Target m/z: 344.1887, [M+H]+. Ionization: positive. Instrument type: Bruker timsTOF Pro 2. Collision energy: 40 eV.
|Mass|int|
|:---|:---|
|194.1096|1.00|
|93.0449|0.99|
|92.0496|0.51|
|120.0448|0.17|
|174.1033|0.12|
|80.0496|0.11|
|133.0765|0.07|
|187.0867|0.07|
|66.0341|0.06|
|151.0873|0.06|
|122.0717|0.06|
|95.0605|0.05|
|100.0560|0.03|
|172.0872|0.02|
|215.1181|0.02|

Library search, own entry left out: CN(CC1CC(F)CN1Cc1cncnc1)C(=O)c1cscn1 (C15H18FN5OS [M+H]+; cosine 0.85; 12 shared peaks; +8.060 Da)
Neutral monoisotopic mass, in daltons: 343.1808
Formula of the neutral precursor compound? C18H22FN5O
m/z 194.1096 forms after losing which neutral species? C8H10N2O
Elucidated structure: Cc1cccnc1C(=O)N(C)CC1CC(F)CN1Cc1cncnc1
